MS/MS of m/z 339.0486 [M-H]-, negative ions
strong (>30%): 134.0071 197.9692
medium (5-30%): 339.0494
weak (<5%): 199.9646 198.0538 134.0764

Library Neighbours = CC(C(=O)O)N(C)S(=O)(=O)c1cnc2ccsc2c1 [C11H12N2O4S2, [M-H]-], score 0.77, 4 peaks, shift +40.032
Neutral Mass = 340.0551
Candidate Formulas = C8H14Cl2N8O3 (-2.1 ppm), C14H16N2O4S2 (+2.1 ppm), C16H18Cl2N2S (-2.6 ppm), C12H13FN6OS2 (-5.2 ppm); 119 CHNOPSFCl formulas within 10 ppm
Formula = C14H16N2O4S2
Fragments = 197.9692 C7H4NO2S2-; 134.0071 C7H4NS-
Rdbe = 8
Smiles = CC1CCCN(S(=O)(=O)c2cnc3ccsc3c2)C1C(=O)O
Instrument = Bruker timsTOF Pro 2
Collision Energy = stepped 20/40/60 eV
Ccs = 173.2
